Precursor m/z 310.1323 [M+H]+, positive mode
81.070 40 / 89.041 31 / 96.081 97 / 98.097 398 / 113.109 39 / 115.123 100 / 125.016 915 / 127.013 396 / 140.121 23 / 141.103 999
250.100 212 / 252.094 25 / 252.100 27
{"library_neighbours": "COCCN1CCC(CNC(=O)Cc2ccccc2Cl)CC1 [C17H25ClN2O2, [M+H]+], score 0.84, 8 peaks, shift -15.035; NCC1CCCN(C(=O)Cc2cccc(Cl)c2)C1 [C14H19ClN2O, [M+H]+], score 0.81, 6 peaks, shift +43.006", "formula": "C15H20ClN3O2", "diagnostic_ions": "125.016 = chlorobenzyl", "smiles": "C(NC(N)=O)C1CCCCN1C(=O)Cc1ccccc1Cl", "instrument": "Bruker timsTOF Pro 2", "collision_energy": "40 eV", "ccs": "168.0"}
